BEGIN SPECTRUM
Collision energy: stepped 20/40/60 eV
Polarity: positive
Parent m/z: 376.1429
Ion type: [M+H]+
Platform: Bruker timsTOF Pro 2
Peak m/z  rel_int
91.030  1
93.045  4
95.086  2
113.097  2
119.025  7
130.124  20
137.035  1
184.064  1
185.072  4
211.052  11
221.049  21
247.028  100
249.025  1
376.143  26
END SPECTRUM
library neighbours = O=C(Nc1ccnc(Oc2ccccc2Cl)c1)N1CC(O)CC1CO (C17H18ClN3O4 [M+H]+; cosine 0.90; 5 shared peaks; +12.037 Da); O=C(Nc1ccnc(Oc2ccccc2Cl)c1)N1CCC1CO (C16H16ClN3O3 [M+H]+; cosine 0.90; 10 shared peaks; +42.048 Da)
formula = C19H22ClN3O3
precursor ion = C19H23ClN3O3+
smiles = c1cnc(Oc2ccccc2Cl)cc1NC(=O)N1CCCC1(CC)CO
name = N-[2-(2-chlorophenoxy)pyridin-4-yl]-2-ethyl-2-(hydroxymethyl)pyrrolidine-1-carboxamide
